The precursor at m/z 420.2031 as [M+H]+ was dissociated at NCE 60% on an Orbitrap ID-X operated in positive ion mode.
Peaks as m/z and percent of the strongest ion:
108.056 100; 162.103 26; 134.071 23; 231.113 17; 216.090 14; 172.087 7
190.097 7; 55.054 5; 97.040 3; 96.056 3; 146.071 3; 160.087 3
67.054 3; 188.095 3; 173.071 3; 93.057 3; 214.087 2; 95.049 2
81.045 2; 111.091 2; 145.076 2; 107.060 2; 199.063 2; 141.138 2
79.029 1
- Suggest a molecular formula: C23H25N5O3
- Top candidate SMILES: COc1cc(OC)cc(-c2cccc(NC(=O)C3CCN(c4cnccn4)CC3)n2)c1
